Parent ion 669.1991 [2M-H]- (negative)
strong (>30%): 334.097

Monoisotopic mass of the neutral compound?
335.1037
What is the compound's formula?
C16H18ClN3O3
MS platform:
Bruker timsTOF Pro 2
Energy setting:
20 eV
Collision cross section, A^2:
257.7
